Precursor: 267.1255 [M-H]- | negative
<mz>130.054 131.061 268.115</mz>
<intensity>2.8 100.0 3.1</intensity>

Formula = C15H16N4O
Precursor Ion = C15H15N4O-
Smiles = n1ccn(-c2ccccc2NC(=O)CCCCC#C)n1
Name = N-[2-(1H-1,2,3-triazol-1-yl)phenyl]hept-6-ynamide
Instrument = Bruker timsTOF Pro 2
Collision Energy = 20 eV
Ccs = 165.6
